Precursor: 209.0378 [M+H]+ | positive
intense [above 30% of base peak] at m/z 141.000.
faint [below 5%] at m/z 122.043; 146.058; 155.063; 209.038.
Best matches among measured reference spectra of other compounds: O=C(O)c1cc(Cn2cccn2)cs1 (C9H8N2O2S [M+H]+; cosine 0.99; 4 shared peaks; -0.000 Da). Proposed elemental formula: C9H8N2O2S. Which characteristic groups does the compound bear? carboxylic acid; thiophene; pyrazole. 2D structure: O=C(O)c1ccc(Cn2cccn2)s1. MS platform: Orbitrap ID-X. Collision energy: 15% (normalized).
